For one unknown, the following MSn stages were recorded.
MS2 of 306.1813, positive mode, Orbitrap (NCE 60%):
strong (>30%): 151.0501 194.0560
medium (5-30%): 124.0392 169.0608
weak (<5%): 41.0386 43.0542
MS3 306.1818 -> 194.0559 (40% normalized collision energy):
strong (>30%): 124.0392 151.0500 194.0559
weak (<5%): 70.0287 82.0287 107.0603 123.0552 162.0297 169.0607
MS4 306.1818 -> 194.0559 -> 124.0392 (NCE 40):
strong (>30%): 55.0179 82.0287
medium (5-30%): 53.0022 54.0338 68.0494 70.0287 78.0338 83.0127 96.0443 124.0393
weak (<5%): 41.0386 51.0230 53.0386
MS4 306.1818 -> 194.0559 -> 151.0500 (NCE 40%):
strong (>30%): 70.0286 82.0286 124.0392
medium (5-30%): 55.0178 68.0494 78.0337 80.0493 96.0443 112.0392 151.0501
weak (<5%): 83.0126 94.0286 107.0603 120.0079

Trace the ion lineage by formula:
C16H24N3O3+ -(C8H16)-> C8H8N3O3+ -(CHNO)-> C7H7N2O2+
Q: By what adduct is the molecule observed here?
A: [M+H]+
Q: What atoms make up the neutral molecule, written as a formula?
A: C16H23N3O3
Q: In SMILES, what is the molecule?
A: CCCOc1ccnc2c1c(=O)n(CCC(C)C)c(=O)n2C
